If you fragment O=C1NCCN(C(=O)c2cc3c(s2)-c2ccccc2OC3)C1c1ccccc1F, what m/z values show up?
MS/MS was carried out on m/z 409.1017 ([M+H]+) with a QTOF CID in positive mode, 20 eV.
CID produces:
215.016(100.0) [C12H7O2S+],409.103(91.1) [C22H18FN2O3S+],381.108(78.2) [C21H18FN2O2S+],258.059(72.7),221.072(12.6) [C11H10FN2O2+],193.078(7.4) [C10H10FN2O+],217.015(7.1),260.057(5.8) [C14H11FNOS+],
366.060(3.4) [C20H13FNO3S+],338.065(2.9) [C19H13FNO2S+]
